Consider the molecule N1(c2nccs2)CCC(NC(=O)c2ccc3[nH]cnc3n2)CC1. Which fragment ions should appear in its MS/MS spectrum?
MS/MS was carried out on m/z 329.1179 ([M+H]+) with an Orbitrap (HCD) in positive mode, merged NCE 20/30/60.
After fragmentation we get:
55.054 3
86.006 6
113.017 100
136.050 26
139.032 18
164.046 7
167.064 91
329.118 50
